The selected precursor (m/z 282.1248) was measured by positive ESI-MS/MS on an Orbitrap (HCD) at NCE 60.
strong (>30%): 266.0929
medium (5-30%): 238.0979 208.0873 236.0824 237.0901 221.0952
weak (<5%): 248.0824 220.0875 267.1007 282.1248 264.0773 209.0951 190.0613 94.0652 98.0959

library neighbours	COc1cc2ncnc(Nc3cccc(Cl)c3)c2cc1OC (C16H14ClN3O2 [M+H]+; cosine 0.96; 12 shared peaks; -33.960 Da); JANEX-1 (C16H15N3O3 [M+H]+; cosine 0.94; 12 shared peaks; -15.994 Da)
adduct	[M+H]+
formula	C16H15N3O2
fragments	266.0929 C15H12N3O2+; 248.0824 C15H10N3O+; 238.0979 C14H12N3O+; 236.0824 C14H10N3O+; 220.0875 C14H10N3+; 208.0873 C13H10N3+
smiles	COc1cc2ncnc(Nc3ccccc3)c2cc1OC
